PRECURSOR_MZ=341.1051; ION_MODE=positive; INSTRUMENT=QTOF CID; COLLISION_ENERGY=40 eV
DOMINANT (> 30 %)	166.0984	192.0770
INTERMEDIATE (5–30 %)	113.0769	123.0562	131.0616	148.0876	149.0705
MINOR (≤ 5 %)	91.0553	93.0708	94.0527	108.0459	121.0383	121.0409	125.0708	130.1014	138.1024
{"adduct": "[M+Na]+", "formula": "C15H18N4O2S", "smiles": "CCCc1ncc(C(=O)Nc2cccc(NC(=O)NC)c2)s1", "name": "N-{3-[(methylcarbamoyl)amino]phenyl}-2-propyl-1,3-thiazole-5-carboxamide"}
